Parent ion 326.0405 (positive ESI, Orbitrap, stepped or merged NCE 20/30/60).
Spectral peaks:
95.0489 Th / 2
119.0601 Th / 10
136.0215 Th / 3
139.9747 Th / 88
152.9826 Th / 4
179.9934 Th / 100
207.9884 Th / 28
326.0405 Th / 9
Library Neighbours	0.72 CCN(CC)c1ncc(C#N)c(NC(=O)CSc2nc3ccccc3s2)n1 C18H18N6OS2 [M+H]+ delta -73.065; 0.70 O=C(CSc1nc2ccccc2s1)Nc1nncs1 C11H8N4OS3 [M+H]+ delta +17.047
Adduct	[M+H]+
Candidate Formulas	C11H11F4N3S2 (+0.5 ppm), C21H5F2NO (-2.1 ppm), C14H2F3N7 (+2.6 ppm), C16H11N3OS2 (-3.5 ppm), C9H13Cl2N5O4 (-3.8 ppm); 44 CHNOPSFCl formulas within 5 ppm
Formula	C16H11N3OS2
Precursor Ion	C16H12N3OS2+
Fragments	179.9934 C8H6NS2+; 119.0601 C7H7N2+
Smiles	c1ccc(-c2noc(Cc3nc(-c4cccs4)cs3)n2)cc1
